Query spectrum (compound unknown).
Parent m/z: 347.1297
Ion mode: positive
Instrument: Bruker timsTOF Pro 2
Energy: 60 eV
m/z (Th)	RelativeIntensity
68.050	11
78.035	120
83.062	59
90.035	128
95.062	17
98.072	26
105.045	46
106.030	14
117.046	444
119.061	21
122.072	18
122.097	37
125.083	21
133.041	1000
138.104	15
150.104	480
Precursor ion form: [M+H]+. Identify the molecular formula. C15H18N6O2S. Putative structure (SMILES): CCc1nc2n(n1)CCCC2NS(=O)(=O)c1c[nH]c2ncccc12.
